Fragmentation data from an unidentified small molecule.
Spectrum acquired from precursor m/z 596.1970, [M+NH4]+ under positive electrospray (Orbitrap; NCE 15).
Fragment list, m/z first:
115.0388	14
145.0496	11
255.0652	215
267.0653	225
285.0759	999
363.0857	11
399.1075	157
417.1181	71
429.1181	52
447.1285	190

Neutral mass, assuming [M+NH4]+: 596.1970 - 18.0338 = 578.1632 Da.
There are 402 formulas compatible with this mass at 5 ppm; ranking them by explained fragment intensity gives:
C25H26N10O3S2 +0.2 ppm, 99%
C21H23FN10O9 -0.3 ppm, 99%
C27H30O14 -0.7 ppm, 99%
Fragment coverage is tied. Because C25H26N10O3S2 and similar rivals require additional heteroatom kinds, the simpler C27H30O14 is chosen (-0.7 ppm; RDBE 13).
Breaking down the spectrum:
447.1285 C22H23O10+, loss of C5H11NO4
429.1181 C22H21O9+, loss of C5H13NO5
417.1181 C21H21O9+, loss of C6H13NO5
399.1075 C21H19O8+, loss of C6H15NO6
285.0759 C16H13O5+, loss of C11H21NO9
267.0653 C16H11O4+, loss of C11H23NO10
255.0652 C15H11O4+, loss of C12H23NO10
Substructure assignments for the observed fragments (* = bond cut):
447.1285 *OCC1OC(Oc2cc3c(c(OC)c2CO)C(=O)c2ccccc2C3=O)C(O)C(O)C1O
429.1181 *CC1OC(Oc2cc3c(c(OC)c2CO)C(=O)c2ccccc2C3=O)C(O)C(O)C1O
417.1181 *C1OC(Oc2cc3c(c(OC)c2CO)C(=O)c2ccccc2C3=O)C(O)C(O)C1O
285.0759 *Oc1cc2c(c(OC)c1CO)C(=O)c1ccccc1C2=O
So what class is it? Benzenoids > Anthracenes > Anthraquinones
Best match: damnacanthol-3-O-beta-primeveroside (C27H30O14), SMILES O=C1c2ccccc2C(=O)c2cc(OC3OC(COC4OCC(O)C(O)C4O)C(O)C(O)C3O)c(CO)c(OC)c21
